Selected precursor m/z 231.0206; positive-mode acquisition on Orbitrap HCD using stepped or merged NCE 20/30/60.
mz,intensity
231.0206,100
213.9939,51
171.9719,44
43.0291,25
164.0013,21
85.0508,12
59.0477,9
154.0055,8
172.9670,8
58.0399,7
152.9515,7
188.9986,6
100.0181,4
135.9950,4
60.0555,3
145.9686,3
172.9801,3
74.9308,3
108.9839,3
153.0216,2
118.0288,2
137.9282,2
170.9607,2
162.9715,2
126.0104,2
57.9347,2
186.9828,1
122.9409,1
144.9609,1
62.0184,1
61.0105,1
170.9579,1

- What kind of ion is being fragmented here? [M+H]+
- How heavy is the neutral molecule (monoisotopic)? 230.0126
- What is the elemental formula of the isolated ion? C8H9Cl2N4+
- Interpret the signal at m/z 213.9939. C8H6Cl2N3+
- Based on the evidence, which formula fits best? C8H8Cl2N4
- Chemical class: Benzenoids > Benzene and substituted derivatives > Halobenzenes
- Deduced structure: NC(N)=NN=Cc1c(Cl)cccc1Cl
- Proper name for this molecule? guanabenz
